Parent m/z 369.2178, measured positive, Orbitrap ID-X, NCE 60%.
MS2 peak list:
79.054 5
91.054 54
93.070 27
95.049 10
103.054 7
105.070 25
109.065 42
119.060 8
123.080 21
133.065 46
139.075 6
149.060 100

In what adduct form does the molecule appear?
[M+H]+
Looking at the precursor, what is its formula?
C22H29N2O3+
Formula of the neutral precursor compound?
C22H28N2O3
Rings/DBs:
10
Title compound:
Methoxyfenozide
Translate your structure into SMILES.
COc1cccc(C(=O)NN(C(=O)c2cc(C)cc(C)c2)C(C)(C)C)c1C
